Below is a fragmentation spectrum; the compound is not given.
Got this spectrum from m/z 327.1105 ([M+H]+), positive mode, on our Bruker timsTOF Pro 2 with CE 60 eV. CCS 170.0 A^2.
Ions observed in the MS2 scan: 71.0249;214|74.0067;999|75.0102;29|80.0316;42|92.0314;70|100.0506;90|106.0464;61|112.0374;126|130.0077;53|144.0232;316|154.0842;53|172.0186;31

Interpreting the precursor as [M+H]+ gives M = 327.1105 - 1.0073, i.e. 326.1032 Da.
We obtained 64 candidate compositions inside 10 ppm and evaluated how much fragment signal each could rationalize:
C12H21F2N2O2PS +0.9 ppm, 98%
C11H17F3N4O2S +2.4 ppm, 98%
C11H20F2N4OS2 -4.4 ppm, 98%
C14H16F2N4OS +5.9 ppm, 98%
Peak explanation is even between C11H17F3N4O2S and C11H20F2N4OS2. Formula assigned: C11H17F3N4O2S (+2.4 ppm, RDBE 4).
Annotated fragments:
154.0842 C6H11F3N+, loss of C5H7N3O2S
112.0374 C3H5F3N+, loss of C8H13N3O2S
100.0506 C3H6N3O+, loss of C8H12F3NOS
92.0314 C3H4F2N+, loss of C8H14FN3O2S
80.0316 C2H4F2N+, loss of C9H14FN3O2S
Fragment-to-structure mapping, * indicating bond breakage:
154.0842 *N(CC(C)C)CC(F)(F)F
112.0374 *CN(*)CC(F)(F)F
100.0506 *c1n[nH]c(=O)n1C
So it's CC(C)CN(CC(F)(F)F)C(=O)CSc1n[nH]c(=O)n1C, which fits C11H17F3N4O2S.
